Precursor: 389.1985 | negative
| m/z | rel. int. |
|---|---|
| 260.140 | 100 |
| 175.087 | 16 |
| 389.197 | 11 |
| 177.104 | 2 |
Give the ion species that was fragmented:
[M-H]-
Exact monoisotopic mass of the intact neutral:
390.2056
Formula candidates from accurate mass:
C14H28FN8O2P (+0.2 ppm), C23H26N4O2 (+0.5 ppm), C21H31N2O3P (-3.7 ppm); 75 CHNOPSFCl formulas within 10 ppm
Which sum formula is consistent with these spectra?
C23H26N4O2
Fragmentation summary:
260.140 C14H18N3O2-; 175.087 C10H11N2O-
SMILES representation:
C(C)N(CC(=O)Nc1cccc(C(=O)NC2CC2)c1)Cc1ccc2[nH]ccc2c1
Instrument:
Bruker timsTOF Pro 2
Which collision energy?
20/40/60 eV combined
Collision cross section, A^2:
202.9
